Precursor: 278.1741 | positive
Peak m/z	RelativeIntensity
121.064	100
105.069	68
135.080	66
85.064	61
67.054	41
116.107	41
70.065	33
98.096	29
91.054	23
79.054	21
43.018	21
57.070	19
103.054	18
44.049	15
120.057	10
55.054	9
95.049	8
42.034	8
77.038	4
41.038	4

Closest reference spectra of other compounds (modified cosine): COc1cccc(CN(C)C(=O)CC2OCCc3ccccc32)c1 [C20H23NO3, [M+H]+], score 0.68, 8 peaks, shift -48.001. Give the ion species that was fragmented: [M+H]+. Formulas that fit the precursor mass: C10H24N5O2P (+0.2 ppm), C9H20FN7O2 (+2.1 ppm), C14H25F2NS (-2.7 ppm), C16H23NO3 (-3.5 ppm); 5 CHNOPSFCl formulas within 5 ppm. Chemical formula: C16H23NO3. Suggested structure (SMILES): COc1cccc(CCC(=O)N(C)CC2CCCO2)c1. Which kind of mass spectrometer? Orbitrap ID-X. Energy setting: NCE 60%.
